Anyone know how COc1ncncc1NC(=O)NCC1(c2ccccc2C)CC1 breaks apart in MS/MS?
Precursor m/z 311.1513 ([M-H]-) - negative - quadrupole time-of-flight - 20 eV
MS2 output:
124.051:100[C5H6N3O-] 109.028:45 311.153:18[C17H19N4O2-] 279.125:7[C16H15N4O-]
CCS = 179.5
